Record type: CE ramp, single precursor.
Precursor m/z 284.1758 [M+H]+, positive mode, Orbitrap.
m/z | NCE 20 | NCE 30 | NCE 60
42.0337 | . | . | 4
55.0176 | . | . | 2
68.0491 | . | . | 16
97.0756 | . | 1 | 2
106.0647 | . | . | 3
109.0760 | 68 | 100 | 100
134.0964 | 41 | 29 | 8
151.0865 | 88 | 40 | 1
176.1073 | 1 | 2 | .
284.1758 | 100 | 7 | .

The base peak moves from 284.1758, C17H22N3O+, at the lowest energy to 109.0760, C6H9N2+, at the highest.
FRAGMENTS	151.0865 C8H11N2O+, 134.0964 C9H12N+, 109.0760 C6H9N2+, 68.0491 C4H6N+
FORMULA	C17H21N3O
SMILES	Cc1n[nH]c(C)c1CCC(=O)N1CC(C)c2ccccc21
